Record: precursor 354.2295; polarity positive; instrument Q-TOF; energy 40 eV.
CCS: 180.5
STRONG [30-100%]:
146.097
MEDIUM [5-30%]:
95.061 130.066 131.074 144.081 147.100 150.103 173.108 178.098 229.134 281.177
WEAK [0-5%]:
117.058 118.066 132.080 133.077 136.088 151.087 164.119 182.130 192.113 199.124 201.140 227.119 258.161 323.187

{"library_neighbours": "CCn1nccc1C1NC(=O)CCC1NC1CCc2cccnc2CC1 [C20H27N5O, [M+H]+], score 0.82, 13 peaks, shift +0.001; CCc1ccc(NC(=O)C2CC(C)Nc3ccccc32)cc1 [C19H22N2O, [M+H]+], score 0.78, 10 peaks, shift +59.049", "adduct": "[M+H]+", "formula": "C20H27N5O", "smiles": "CN1C(=O)CCC(NC2CCc3cccnc3CC2)C1c1ccnn1C"}
